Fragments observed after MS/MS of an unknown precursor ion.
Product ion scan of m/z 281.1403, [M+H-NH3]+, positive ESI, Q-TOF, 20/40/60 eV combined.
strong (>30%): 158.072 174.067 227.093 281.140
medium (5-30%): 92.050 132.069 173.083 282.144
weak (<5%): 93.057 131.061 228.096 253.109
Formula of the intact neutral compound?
C16H19N5O
Detected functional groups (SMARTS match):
primary amine; pyridine; imidazole
Common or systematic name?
rac-(1R,3S)-3-(3-{6-methylimidazo[1,2-a]pyridin-3-yl}-1,2,4-oxadiazol-5-yl)cyclohexan-1-amine
Translate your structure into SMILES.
Cc1ccc2ncc(-c3noc(C4CCCC(N)C4)n3)n2c1
